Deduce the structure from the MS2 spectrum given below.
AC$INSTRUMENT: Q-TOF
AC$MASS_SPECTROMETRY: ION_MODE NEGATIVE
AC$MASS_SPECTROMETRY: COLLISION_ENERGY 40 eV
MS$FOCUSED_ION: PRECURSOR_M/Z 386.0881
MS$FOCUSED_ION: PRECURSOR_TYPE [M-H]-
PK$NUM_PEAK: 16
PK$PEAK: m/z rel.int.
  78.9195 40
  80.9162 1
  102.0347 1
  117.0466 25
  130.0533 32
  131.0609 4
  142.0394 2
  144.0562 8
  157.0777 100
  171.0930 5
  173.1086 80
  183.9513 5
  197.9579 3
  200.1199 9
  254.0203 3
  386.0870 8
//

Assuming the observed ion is [M-H]-, M is 386.0881 + 1.0073 = 387.0954 Da.
Allowing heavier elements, C19H22BrN3O fits at +1.9 ppm (RDBE 10).
Candidate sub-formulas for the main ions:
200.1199 C12H14N3-, loss of C7H7BrO
173.1086 C11H13N2-, loss of C8H8BrNO
171.0930 C11H11N2-, loss of C8H10BrNO
157.0777 C10H9N2-, loss of C9H12BrNO
144.0562 C8H6N3-, loss of C11H15BrO
131.0609 C8H7N2-, loss of C11H14BrNO
130.0533 C8H6N2-, loss of C11H15BrNO
117.0466 C7H5N2-, loss of C12H16BrNO
78.9195 Br-, loss of C19H21N3O; bromide
Formula C19H22BrN3O - structure COc1ccc(Br)cc1CNC(c1nc2ccccc2[nH]1)C(C)C.
